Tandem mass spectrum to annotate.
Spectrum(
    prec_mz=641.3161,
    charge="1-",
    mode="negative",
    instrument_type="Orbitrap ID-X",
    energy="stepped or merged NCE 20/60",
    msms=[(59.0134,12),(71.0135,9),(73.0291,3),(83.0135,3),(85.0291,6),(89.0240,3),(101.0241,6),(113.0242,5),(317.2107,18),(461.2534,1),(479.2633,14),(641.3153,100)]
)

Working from [M-H]-: M = 641.3161 + 1.0073 = 642.3234 Da.
Got 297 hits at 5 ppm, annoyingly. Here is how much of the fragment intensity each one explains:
C29H50N6O6S2 +0.1 ppm, 100%
C25H47FN6O12 -0.3 ppm, 100%
C29H42N10O7 -0.6 ppm, 100%
C32H50O13 -2.7 ppm, 100%
Coverage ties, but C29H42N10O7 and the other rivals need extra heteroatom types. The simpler C32H50O13 is right (-2.7 ppm; RDBE 8).
How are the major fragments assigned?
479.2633 C26H39O8-, loss of an anhydrohexose (C6H10O5)
317.2107 C20H29O3-, loss of C12H20O10
113.0242 C5H5O3-, loss of C27H44O10; hexuronic-acid or hexose ring fragment
101.0241 C4H5O3-, loss of C28H44O10
85.0291 C4H5O2-, loss of C28H44O11
71.0135 C3H3O2-, loss of C29H46O11
59.0134 C2H3O2-, loss of C30H46O11; acetate or sugar cross-ring ion
What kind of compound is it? Lipids and lipid-like molecules > Prenol lipids > Terpene glycosides
Occurs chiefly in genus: Stevia
The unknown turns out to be Steviolbioside; its formula is C32H50O13 and its SMILES is C=C1CC23CCC4C(C)(C(=O)O)CCCC4(C)C2CCC1(OC1OC(CO)C(O)C(O)C1OC1OC(CO)C(O)C(O)C1O)C3.
